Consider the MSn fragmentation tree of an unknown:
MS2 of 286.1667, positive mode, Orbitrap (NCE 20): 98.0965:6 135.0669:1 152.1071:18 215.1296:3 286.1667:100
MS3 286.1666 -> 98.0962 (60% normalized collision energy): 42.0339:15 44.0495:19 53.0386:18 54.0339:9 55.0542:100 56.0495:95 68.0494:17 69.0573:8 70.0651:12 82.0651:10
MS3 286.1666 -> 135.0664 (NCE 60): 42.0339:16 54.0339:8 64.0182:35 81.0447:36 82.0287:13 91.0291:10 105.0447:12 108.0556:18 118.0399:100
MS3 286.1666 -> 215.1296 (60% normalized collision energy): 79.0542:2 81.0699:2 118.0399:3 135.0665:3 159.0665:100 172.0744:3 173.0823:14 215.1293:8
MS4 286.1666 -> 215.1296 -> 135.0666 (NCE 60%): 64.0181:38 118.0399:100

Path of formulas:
C15H20N5O+ -(C9H8N4O)-> C6H12N+
C15H20N5O+ -(C9H13NO)-> C6H7N4+
C15H20N5O+ -(C3H5NO)-> C12H15N4+ -(C6H8)-> C6H7N4+
1. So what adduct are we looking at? [M+H]+
2. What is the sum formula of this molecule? C15H19N5O
3. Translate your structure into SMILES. C1C(Nc2ncnc3[nH]ccc23)CCC(C)N1C(=O)C=C
